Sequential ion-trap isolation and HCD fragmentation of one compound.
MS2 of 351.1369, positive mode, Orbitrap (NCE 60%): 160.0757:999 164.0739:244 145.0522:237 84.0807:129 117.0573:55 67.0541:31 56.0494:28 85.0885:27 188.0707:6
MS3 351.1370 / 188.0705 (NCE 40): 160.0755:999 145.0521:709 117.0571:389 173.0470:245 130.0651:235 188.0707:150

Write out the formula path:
C17H23N2O4S+, minus C6H13NO2S gives C11H10NO2+
{"adduct": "[M+H]+", "formula": "C17H22N2O4S", "smiles": "COc1ccc2[nH]cc(CC(=O)N3CCC(CS(C)(=O)=O)C3)c2c1"}
